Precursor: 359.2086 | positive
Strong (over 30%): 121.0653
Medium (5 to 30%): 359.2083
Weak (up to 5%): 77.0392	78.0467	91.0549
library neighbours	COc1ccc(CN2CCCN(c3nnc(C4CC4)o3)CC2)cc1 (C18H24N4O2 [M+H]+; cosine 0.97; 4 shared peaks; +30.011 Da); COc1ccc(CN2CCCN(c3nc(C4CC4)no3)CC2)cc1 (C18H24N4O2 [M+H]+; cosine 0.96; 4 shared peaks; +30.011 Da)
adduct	[M+H]+
formula	C19H26N4O3
diagnostic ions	121.0653 = methoxybenzyl, 91.0549 = benzyl/tropylium, 77.0392 = phenyl
smiles	COc1ccc(CN2CCCN(c3cncc(OCCO)n3)CC2)cc1
instrument	Bruker timsTOF Pro 2
collision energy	20/40/60 eV combined
ccs	183.3
